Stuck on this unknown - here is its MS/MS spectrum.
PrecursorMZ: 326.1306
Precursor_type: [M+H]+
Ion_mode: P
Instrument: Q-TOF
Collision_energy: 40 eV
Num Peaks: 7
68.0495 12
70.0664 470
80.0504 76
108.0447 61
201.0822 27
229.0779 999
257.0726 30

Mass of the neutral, [M+H]+ basis: 326.1306 - 1.0073 = 325.1233 Da
Entry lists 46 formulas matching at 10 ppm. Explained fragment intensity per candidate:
C19H20NO2P +0.5 ppm, 100%
C18H16FN3O2 +2.1 ppm, 100%
C10H15N9O4 -4.2 ppm, 100%
Explained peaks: C18H16FN3O2 ties C10H15N9O4. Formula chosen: C18H16FN3O2 (+2.1 ppm, RDBE 12).
Explained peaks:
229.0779 C13H10FN2O+, loss of C5H7NO
70.0664 C4H8N+, loss of C14H9FN2O2; pyrrolinium (proline/pyrrolidine immonium)
Substructures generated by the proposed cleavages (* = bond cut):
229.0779 *Nc1ccc2nc(-c3ccc(F)cc3)oc2c1
70.0664 *C1CCCN1
Pretty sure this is N-[2-(4-fluorophenyl)-1,3-benzoxazol-6-yl]pyrrolidine-2-carboxamide, C18H16FN3O2, SMILES O=C(Nc1ccc2nc(-c3ccc(F)cc3)oc2c1)C1CCCN1.
